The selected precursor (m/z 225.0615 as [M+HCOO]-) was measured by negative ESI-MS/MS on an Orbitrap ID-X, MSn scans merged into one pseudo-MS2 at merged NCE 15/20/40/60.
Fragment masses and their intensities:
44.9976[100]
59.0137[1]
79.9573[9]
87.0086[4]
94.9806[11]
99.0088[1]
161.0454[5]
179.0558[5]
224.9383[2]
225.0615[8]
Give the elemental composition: C6H12O6
Annotated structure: OC1C(O)C(O)C(O)C(O)C1O
Identity: inositol
